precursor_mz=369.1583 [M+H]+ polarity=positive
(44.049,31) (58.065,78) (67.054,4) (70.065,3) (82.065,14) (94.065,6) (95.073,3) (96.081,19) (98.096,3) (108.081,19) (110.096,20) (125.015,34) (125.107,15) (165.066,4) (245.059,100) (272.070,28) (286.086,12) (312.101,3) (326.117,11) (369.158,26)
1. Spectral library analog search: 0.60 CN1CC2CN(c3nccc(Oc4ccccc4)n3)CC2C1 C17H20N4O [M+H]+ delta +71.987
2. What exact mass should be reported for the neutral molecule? 368.1516
3. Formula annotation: C19H21ClN6
4. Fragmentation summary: 272.070 C13H11ClN5+, 245.059 C12H10ClN4+, 125.015 C7H6Cl+, 58.065 C3H8N+, 44.049 C2H6N+
5. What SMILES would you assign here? CN1CC2CN(c3ncnc4c3cnn4Cc3cccc(Cl)c3)CC2C1
6. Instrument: Orbitrap ID-X
7. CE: NCE 45%
